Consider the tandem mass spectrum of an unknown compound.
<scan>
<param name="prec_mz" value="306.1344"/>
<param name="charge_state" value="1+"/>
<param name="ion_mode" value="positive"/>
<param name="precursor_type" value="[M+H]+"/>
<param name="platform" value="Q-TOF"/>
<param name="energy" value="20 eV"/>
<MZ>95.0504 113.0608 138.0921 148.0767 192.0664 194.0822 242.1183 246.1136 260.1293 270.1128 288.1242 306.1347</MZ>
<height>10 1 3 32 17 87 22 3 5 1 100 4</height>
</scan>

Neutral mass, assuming [M+H]+: 306.1344 - 1.0073 = 305.1271 Da.
Filtering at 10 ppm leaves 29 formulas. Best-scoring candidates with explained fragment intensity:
C16H19NO5 +2.6 ppm, 96%
C14H21F2NO2S +3.3 ppm, 92%
C10H20N5O4P +6.0 ppm, 88%
We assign C16H19NO5, which fits the MS/MS peaks best (+2.6 ppm; RDBE = 8).
Explaining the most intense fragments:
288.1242 C16H18NO4+, loss of water (H2O)
260.1293 C15H18NO3+, loss of formic acid (or H2O + CO) (CH2O2)
242.1183 C15H16NO2+, loss of CH4O3
194.0822 C10H12NO3+, loss of C6H8O2
192.0664 C10H10NO3+, loss of C6H10O2
148.0767 C9H10NO+, loss of C7H10O4
95.0504 C6H7O+, loss of C10H13NO4
Explained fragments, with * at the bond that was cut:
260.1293 *C1c2ccccc2OCCN1C(=O)CC1(O)CCC1
242.1183 *C1c2ccccc2OCCN1C(=O)CC1(*)CCC1
194.0822 *N1CCOc2ccccc2C1C(=O)O
192.0664 *N1CCOc2ccccc2C1C(=O)O
Everything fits O=C(CC1(O)CCC1)N1CCOc2ccccc2C1C(=O)O, a C16H19NO5 molecule.
